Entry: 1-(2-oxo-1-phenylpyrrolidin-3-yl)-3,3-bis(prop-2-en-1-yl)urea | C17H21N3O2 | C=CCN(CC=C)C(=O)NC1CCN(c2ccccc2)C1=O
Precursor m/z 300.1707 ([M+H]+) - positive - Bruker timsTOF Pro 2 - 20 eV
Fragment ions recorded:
mz, I %
96.081, 3
98.097, 33
124.076, 45
160.076, 7
175.087, 5
203.082, 100
300.171, 15
Collision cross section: 172.8
